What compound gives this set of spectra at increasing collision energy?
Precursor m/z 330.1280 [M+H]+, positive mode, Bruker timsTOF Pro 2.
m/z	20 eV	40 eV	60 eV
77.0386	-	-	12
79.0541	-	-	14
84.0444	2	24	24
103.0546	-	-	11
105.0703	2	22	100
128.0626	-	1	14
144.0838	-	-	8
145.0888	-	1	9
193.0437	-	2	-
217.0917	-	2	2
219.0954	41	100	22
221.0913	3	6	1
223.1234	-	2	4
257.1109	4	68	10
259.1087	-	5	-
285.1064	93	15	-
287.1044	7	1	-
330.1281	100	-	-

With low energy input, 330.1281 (C17H20N3O2S+) is the prominent product ion; with high energy input, 105.0703 (C8H9+) is.
1. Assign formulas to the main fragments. 285.1064 C16H17N2OS+; 257.1109 C15H17N2S+; 219.0954 C12H15N2S+; 105.0703 C8H9+; 103.0546 C8H7+; 84.0444 C4H6NO+; 79.0541 C6H7+; 77.0386 C6H5+
2. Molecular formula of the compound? C17H19N3O2S
3. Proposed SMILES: C(=O)(Nc1nc(C)c(Cc2ccc(C)cc2)s1)C1CCC(=O)N1
4. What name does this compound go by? (2R)-N-{4-methyl-5-[(4-methylphenyl)methyl]-1,3-thiazol-2-yl}-5-oxopyrrolidine-2-carboxamide
